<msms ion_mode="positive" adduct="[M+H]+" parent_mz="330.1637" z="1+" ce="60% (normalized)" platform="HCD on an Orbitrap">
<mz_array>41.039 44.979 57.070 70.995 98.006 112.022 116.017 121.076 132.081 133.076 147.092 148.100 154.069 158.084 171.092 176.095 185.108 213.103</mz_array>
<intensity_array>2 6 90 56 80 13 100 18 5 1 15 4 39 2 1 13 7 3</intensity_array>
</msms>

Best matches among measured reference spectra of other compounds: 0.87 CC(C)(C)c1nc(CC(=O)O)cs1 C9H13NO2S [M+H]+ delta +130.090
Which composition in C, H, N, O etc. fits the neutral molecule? C18H23N3OS
Determine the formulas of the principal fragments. 176.095 C10H12N2O+, 154.069 C8H12NS+, 148.100 C9H12N2+, 147.092 C9H11N2+, 132.081 C9H10N+, 121.076 C7H9N2+, 98.006 C4H4NS+, 57.070 C4H9+
What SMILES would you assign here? CC(C)(C)c1nc(CNc2ccc3c(c2)CCCC(=O)N3)cs1
